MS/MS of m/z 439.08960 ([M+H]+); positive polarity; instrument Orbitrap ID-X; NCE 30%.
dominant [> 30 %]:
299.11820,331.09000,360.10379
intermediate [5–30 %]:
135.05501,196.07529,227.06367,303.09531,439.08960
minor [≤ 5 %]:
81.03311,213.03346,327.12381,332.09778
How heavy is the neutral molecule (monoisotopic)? 438.0820. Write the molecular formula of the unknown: C21H18N4O3S2. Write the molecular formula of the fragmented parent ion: C21H19N4O3S2+. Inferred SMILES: CS(=O)(=O)N1N=C(c2ccco2)CC1c1cn(-c2ccccc2)nc1-c1cccs1.
